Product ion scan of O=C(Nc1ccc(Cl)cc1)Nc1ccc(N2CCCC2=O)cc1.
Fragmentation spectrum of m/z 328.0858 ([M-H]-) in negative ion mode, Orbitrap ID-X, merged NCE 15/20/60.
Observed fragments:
m/z 41.998/4;126.011/100;133.040/2;175.087/39;201.066/9;328.085/9
